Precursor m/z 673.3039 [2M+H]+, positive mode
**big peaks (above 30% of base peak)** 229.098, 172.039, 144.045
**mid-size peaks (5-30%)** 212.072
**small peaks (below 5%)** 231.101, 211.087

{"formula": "C20H20N2O3", "fragments": "229.098 C13H13N2O2+; 212.072 C13H10NO2+; 211.087 C13H11N2O+; 172.039 C10H6NO2+; 144.045 C9H6NO+", "rdbe": "12", "smiles": "Cc1cccc(OC(C)CNC(=O)c2cc3ccccc3c(=O)[nH]2)c1", "instrument": "Bruker timsTOF Pro 2", "collision_energy": "60 eV", "ccs": "263.0"}
